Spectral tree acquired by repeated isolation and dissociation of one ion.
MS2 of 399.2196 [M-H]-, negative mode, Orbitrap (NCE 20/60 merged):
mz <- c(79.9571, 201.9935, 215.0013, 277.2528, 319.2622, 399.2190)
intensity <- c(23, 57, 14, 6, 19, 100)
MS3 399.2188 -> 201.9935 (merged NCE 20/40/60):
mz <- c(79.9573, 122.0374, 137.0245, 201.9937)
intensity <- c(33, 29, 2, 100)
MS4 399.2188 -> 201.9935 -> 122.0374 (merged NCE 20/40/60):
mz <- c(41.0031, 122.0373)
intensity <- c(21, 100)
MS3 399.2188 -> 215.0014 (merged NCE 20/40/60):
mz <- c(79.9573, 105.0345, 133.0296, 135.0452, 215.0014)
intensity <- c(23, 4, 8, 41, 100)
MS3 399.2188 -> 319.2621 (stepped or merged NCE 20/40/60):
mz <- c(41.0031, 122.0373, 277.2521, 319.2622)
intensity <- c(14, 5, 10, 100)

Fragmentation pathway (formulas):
C21H35O5S- -(C14H29)-> C7H6O5S- -(O3S)-> C7H6O2-
C21H35O5S- -(C13H28)-> C8H7O5S-
C21H35O5S- -(O3S)-> C21H35O2-
formula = C21H36O5S
class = Organic acids and derivatives > Organic sulfuric acids and derivatives > Arylsulfates
name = Panosialin wA
smiles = C(CCCCCCCCCCC(C)C)Cc1cc(O)cc(OS(=O)(=O)O)c1
